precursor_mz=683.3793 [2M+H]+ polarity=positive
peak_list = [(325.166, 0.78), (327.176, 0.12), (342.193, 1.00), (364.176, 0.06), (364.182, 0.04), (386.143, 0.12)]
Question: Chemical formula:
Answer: C18H23N5O2
Question: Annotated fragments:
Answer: 342.193 C18H24N5O2+, 325.166 C18H21N4O2+
Question: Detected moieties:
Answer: amide; aniline nitrogen; benzene ring; pyrazole
Question: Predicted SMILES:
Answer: Cn1cc(Nc2cccc(C(=O)N(CC(N)=O)C3CCCC3)c2)cn1
Question: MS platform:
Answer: Bruker timsTOF Pro 2
Question: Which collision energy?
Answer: 20 eV
Question: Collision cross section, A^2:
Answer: 256.2
